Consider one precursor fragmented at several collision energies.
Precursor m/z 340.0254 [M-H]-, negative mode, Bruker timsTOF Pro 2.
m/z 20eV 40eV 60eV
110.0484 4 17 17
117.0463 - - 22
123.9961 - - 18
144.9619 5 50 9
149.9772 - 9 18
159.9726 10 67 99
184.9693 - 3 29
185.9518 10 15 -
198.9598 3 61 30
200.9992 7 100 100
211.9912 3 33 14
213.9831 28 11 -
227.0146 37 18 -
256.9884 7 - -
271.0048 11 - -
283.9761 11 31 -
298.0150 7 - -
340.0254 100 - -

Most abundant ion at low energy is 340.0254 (C14H12Cl2N3O3-); at high energy it is 200.9992 (C8H7Cl2N2-).
{"formula": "C14H13Cl2N3O3", "smiles": "Cc1noc(C)c1N(C)C(=O)C(=O)Nc1ccc(Cl)c(Cl)c1"}
